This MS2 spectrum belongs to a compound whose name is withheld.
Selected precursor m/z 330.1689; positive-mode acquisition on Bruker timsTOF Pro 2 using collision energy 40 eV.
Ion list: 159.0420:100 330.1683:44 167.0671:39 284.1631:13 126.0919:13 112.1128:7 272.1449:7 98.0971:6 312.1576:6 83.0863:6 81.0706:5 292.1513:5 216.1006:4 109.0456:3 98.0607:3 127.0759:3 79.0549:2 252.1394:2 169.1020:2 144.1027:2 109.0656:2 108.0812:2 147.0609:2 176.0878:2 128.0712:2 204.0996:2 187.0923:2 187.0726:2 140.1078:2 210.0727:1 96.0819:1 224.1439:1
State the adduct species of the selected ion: [M+H]+
Write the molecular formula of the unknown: C17H22F3NO2
Which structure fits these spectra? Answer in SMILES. C1(C)CC(C(=O)O)CCN1CCCc1ccc(C(F)(F)F)cc1
